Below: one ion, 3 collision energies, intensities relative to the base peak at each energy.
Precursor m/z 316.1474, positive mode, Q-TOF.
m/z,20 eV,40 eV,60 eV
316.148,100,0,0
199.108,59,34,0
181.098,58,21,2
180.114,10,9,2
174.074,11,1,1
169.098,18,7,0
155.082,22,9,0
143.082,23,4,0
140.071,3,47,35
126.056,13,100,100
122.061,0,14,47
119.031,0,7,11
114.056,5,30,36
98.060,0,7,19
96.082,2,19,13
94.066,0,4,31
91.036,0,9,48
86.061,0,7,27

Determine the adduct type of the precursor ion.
[M+H]+
For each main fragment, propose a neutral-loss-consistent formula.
174.074 C8H10F2NO+, 143.082 C6H11N2O2+, 119.031 C5H5F2O+, 114.056 C5H8NO2+, 98.060 C5H8NO+, 96.082 C6H10N+, 94.066 C6H8N+, 91.036 C4H5F2+
Based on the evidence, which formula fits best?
C14H19F2N3O3
Structure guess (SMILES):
CNC(=O)C1CC(=O)N(C2CN(C(=O)C3CC(F)(F)C3)C2)C1
